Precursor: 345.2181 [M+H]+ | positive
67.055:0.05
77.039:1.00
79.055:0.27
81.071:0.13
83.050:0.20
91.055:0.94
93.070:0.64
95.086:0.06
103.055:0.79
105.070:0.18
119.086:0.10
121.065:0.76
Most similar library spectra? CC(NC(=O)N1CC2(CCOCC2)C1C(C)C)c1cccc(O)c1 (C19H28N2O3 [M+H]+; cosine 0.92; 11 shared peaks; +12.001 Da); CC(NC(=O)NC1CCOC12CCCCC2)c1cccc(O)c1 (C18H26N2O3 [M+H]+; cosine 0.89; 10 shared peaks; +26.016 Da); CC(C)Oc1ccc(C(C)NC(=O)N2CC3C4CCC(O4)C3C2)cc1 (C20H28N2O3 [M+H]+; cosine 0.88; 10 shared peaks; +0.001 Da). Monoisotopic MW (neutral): 344.2100. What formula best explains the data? C20H28N2O3. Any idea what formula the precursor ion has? C20H29N2O3+. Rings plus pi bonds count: 8. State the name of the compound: N-[(1S)-1-(3-hydroxyphenyl)ethyl]-1-(oxan-4-yl)-2-azaspiro[3.3]heptane-2-carboxamide. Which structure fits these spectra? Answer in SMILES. CC(NC(=O)N1CC2(CCC2)C1C1CCOCC1)c1cccc(O)c1. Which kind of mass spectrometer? Bruker timsTOF Pro 2. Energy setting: 60 eV.
